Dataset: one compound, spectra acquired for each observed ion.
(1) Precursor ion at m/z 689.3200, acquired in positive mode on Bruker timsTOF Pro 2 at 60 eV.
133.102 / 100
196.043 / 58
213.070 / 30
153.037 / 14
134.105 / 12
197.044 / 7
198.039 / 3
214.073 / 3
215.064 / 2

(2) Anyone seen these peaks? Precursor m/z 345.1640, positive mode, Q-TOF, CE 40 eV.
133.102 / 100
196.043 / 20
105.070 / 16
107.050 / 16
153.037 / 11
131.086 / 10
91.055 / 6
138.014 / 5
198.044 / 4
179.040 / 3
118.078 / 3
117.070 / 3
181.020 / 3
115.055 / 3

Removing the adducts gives 344.1564 from 689.3200 as [2M+H]+, 344.1567 from 345.1640 as [M+H]+.
{"formula": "C19H24N2O2S", "fragments": "from the [M+H]+ precursor, 196.043 C9H10NO2S+; 153.037 C8H9OS+; 133.102 C10H13+; 131.086 C10H11+; 105.070 C8H9+", "smiles": "c1(C)cccc(C(C)NC(=O)NCc2ccc(S(C)=O)cc2)c1C"}
